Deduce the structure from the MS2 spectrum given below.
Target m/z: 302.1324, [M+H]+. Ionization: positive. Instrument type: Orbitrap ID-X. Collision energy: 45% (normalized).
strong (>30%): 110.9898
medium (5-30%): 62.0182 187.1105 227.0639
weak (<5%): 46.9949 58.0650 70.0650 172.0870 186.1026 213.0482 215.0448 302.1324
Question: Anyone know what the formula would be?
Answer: C16H19N3OS
Question: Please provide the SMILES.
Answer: CN1CCN(c2ccccc2NC(=O)c2cccs2)CC1
